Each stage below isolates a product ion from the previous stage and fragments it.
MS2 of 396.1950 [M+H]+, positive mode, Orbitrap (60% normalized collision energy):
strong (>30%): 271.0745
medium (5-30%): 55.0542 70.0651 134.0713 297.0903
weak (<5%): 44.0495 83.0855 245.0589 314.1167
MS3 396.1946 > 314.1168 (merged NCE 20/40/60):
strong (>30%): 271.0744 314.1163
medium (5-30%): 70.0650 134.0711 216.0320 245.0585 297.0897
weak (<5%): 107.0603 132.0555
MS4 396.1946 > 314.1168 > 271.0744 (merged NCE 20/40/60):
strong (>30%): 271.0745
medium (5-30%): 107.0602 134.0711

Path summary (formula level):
C22H27ClN5+ -(C6H10)-> C16H17ClN5+ -(C2H5N)-> C14H12ClN4+
FORMULA: C22H26ClN5
SMILES: Clc1ccc(-c2cc3c(N4CCN(C5CCCCC5)CC4)nccn3n2)cc1
